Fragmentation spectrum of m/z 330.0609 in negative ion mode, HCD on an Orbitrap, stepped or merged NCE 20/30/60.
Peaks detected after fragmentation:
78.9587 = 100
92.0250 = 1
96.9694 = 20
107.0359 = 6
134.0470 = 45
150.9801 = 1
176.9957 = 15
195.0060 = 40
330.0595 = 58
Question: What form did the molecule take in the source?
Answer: [M-H]-
Question: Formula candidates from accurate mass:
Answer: C10H14N5O6P (0.0 ppm), C11H22ClNO4S2 (+0.9 ppm), C10H22NO5PS2 (+1.4 ppm); 39 CHNOPSFCl formulas within 5 ppm
Question: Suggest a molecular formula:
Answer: C10H14N5O6P
Question: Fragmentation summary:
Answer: 195.0060 C5H8O6P-, 176.9957 C5H6O5P-, 134.0470 C5H4N5-, 96.9694 H2O4P-, 78.9587 O3P-
Question: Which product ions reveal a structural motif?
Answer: 134.0470 = deprotonated adenine; 96.9694 = dihydrogen phosphate; 78.9587 = metaphosphate
Question: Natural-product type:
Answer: Carbohydrates; Nucleosides
Question: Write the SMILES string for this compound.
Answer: Nc1ncnc2c1ncn2C1CC(O)C(COP(=O)(O)O)O1
Question: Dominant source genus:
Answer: Homo
